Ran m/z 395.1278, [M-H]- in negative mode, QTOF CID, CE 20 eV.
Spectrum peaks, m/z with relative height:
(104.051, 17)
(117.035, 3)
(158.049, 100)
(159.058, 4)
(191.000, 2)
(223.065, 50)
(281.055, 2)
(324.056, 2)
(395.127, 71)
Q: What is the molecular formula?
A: C21H21ClN4O2
Q: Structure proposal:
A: O=C(c1ccc(Cl)cc1NCc1noc(Cc2ccccc2)n1)N1CCCC1
